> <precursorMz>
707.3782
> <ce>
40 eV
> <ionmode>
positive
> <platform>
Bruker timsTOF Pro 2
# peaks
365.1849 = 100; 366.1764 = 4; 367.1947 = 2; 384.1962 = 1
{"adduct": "[2M+Na]+", "formula": "C20H26N2O3", "precursor_ion": "C40H52N4NaO6+"}
